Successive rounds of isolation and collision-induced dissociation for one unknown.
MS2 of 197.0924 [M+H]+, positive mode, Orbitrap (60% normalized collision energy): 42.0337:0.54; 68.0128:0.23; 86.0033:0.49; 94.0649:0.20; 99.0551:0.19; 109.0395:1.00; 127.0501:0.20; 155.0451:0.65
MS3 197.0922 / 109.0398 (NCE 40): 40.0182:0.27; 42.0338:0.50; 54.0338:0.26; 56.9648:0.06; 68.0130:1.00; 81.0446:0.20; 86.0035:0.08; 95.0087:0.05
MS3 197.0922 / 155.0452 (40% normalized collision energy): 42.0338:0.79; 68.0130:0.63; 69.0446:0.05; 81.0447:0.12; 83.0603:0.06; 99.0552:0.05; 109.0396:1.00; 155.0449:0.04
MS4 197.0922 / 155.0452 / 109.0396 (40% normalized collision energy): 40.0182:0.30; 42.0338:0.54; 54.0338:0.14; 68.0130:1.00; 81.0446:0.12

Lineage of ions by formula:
C9H13N2O3+, minus C4H8O2 gives C5H5N2O+
C9H13N2O3+, minus C3H6 gives C6H7N2O3+, minus CH2O2 gives C5H5N2O+
Formula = C9H12N2O3
Smiles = Cn1c(C(=O)O)c2n(c1=O)CCCC2
